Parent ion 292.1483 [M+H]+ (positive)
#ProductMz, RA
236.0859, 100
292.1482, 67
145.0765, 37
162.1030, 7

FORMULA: C15H21N3OS
GROUPS: amide, thioether, benzene ring, imidazole
SMILES: CC(NC(=O)CSC(C)(C)C)c1nc2ccccc2[nH]1
NAME: N-[(1S)-1-(1H-1,3-benzodiazol-2-yl)ethyl]-2-(tert-butylsulfanyl)acetamide
INSTRUMENT: Bruker timsTOF Pro 2
COLLISION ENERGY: 20 eV
CCS: 172.2
